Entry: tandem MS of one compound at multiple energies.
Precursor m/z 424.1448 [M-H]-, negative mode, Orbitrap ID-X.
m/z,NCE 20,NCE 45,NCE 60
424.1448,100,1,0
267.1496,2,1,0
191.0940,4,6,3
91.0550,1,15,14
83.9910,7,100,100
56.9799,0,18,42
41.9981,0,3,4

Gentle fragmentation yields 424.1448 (C21H22N5O3S-) as the main ion, while stronger fragmentation makes 83.9910 (C3H2NS-) the main ion.
Give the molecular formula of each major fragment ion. 91.0550 C7H7-, 83.9910 C3H2NS-
Molecular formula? C21H23N5O3S
Compound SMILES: O=C(c1cncs1)N1CCC(Cc2cn(CCc3ccccc3)nn2)(C(=O)O)CC1
